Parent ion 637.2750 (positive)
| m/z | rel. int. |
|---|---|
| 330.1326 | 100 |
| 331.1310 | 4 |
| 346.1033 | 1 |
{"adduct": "[2M+Na]+", "neutral_mass": "307.1420", "formula": "C16H21NO5", "instrument": "Bruker timsTOF Pro 2", "collision_energy": "20 eV", "ccs": "229.9"}
